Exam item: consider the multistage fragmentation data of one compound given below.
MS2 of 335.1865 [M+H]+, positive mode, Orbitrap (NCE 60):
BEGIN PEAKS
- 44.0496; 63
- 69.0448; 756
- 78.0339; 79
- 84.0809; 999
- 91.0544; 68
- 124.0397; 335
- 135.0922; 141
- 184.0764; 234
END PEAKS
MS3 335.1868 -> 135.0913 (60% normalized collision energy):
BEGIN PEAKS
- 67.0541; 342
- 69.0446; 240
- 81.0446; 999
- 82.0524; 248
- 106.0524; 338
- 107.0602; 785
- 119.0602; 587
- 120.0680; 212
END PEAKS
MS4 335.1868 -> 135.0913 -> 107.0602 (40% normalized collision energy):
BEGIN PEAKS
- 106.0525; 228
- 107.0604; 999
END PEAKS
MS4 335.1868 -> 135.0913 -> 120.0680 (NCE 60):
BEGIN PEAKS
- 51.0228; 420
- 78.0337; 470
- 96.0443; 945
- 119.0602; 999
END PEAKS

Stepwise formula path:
C20H23N4O+ -(C12H12N2O)-> C8H11N2+ -(C2H4)-> C6H7N2+
C20H23N4O+ -(C12H12N2O)-> C8H11N2+ -(CH3)-> C7H8N2+
Q: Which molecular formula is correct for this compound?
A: C20H22N4O
Q: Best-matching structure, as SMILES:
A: O=C(c1ccc(Cc2ccccc2)[nH]1)N1CCCCC1c1ncc[nH]1
